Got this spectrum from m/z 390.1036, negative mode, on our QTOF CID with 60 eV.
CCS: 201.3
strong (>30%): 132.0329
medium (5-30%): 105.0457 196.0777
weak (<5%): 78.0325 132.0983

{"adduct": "[M-H]-", "neutral_mass": "391.1103", "candidate_formulas": "C15H20F2N3O5P (0.0 ppm), C14H22ClF4N3OS (+0.1 ppm), C9H19F6N5O3S (-1.0 ppm), C20H17N5O2S (+1.5 ppm), C17H27ClNO3PS (-7.4 ppm); 139 CHNOPSFCl formulas within 10 ppm", "formula": "C20H17N5O2S", "groups": "amide, benzene ring, thiophene", "smiles": "O=C(COc1ccc(-n2cnnn2)cc1)NC(c1ccccc1)c1cccs1"}
